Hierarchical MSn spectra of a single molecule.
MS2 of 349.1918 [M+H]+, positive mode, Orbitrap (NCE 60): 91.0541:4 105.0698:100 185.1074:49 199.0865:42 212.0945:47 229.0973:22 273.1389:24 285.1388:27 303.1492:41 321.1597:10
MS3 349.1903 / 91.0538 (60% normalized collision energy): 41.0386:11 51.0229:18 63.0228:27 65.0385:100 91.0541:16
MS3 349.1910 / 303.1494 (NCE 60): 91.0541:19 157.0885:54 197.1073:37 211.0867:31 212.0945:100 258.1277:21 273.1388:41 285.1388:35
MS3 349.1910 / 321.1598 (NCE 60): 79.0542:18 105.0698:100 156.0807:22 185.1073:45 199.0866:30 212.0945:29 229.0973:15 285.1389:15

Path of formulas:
C22H25N2O2+, minus C15H18N2O2 gives C7H7+
C22H25N2O2+, minus C2H6O gives C20H19N2O+
C22H25N2O2+, minus C2H4 gives C20H21N2O2+
What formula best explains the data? C22H24N2O2. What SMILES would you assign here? n1cc(C(=O)OCC)c(NCCc2ccccc2)c2cc(C)cc(C)c12. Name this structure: ethyl 6,8-dimethyl-4-[(2-phenylethyl)amino]quinoline-3-carboxylate.
